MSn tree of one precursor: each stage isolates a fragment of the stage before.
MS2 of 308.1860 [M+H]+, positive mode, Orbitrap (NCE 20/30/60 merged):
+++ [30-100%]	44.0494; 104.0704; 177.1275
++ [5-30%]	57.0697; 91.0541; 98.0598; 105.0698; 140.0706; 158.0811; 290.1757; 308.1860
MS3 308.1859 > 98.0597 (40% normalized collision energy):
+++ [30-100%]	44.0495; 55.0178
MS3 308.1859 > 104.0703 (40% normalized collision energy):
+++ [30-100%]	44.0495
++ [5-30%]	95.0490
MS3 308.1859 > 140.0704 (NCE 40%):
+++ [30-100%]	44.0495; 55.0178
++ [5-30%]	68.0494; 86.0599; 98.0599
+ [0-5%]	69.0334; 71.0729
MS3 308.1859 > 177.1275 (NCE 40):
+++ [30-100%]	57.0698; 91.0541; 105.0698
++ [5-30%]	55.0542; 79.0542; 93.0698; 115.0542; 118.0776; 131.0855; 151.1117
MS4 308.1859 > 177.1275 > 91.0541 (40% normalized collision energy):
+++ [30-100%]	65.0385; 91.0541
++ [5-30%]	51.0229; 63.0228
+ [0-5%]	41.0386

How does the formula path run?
C17H26NO4+ -(C12H18O3)-> C5H8NO+
C17H26NO4+ -(C13H16O2)-> C4H10NO2+
C17H26NO4+ -(C10H16O2)-> C7H10NO2+
C17H26NO4+ -(C5H9NO3)-> C12H17O+ -(C5H10O)-> C7H7+
{"formula": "C17H25NO4", "smiles": "CC(Oc1cccc(C(C)(C)C)c1)C(=O)N(C)CCC(=O)O"}
